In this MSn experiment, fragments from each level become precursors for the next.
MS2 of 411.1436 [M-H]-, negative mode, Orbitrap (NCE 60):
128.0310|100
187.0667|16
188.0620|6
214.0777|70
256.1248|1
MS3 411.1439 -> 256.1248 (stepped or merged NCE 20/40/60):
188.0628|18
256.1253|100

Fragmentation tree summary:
C22H18F3N4O- -(C7H3F2NO)-> C15H15FN3-
{"formula": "C22H19F3N4O", "smiles": "O=C(Nc1cc(F)cc(F)c1)C1CCCN(c2ccnc(-c3ccc(F)cc3)n2)C1"}
